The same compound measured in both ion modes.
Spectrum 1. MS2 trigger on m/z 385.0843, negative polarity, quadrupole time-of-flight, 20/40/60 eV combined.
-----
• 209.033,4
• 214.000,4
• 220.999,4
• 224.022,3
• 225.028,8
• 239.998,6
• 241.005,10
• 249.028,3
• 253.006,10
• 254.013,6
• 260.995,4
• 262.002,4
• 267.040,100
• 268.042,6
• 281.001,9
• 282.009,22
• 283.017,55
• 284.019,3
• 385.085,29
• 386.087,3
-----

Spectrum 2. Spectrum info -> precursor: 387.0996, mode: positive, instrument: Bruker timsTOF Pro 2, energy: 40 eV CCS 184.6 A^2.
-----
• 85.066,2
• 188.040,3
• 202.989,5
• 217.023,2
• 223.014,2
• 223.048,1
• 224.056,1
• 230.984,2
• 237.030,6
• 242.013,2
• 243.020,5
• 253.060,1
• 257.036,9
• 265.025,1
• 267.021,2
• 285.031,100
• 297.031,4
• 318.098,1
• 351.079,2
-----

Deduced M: 386.0916 from 385.0843 as [M-H]-, 386.0923 from 387.0996 as [M+H]+.
Which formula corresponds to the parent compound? C17H17F3N2O3S. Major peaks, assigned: from the [M+H]+ precursor, 297.031 C13H8F3N2OS+; 285.031 C12H8F3N2OS+; 202.989 C7H2F3N2S+. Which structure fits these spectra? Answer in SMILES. C(#N)c1c(C(F)(F)F)cc(-c2ccc(C)o2)nc1SCC(C)(CO)CO.
